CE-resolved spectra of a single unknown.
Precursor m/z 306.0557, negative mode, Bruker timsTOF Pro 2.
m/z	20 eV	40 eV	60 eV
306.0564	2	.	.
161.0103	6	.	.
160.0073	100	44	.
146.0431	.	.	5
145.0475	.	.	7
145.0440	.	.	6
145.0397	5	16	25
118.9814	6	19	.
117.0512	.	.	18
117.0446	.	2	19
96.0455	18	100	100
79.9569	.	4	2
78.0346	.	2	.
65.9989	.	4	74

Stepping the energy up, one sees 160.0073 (C5H6NO3S-) lose its lead to 96.0455 (C5H6NO-).
Question: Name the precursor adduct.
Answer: [M-H]-
Question: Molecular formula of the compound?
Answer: C13H13N3O4S
Question: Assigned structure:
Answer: S(=O)(=O)(c1c(C)noc1C)N1CC(=O)Nc2ccccc21
